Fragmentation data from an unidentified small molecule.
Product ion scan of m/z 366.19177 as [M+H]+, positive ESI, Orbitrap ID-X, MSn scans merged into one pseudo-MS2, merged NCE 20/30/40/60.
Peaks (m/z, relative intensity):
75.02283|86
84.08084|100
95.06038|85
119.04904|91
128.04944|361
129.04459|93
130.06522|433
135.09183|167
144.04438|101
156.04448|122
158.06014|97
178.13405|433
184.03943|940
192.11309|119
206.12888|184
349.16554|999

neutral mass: 365.1852
precursor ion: C20H24N5O2+
fragments: 349.16554 C20H21N4O2+, 184.03943 C11H6NO2+, 178.13405 C10H16N3+, 130.06522 C9H8N+, 128.04944 C9H6N+
neutral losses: H3N (ammonia) to 349.16554
diagnostic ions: 130.06522 = indolylmethyl (quinolinium); 84.08084 = tetrahydropyridinium (piperidine type)
formula: C20H23N5O2
rdbe: 12
groups: amide, benzene ring, indole, piperidine, pyrazole
smiles: N1(C(=O)Cn2cc(C(N)=O)c3ccccc32)CCCC(c2cc(C)[nH]n2)C1
